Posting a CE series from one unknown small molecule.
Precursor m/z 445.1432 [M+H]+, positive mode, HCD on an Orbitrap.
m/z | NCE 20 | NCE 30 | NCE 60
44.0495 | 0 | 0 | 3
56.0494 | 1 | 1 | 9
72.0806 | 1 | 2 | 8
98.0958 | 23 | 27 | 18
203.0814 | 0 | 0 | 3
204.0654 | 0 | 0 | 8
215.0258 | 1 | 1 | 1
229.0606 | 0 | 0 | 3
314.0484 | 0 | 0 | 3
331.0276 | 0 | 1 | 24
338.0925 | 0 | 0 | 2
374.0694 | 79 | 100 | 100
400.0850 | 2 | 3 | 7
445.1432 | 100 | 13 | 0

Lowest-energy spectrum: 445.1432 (C22H23ClFN4O3+) on top. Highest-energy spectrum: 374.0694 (C21H13ClN3O2+) on top.
Major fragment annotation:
374.0694 C21H13ClN3O2+; 331.0276 C16H9ClFN2O3+; 98.0958 C6H12N+
What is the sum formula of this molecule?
C22H22ClFN4O3
Write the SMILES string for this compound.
CCN1CCN(c2nc3cc(C(=O)OC)ccc3c(=O)n2-c2ccc(F)c(Cl)c2)CC1
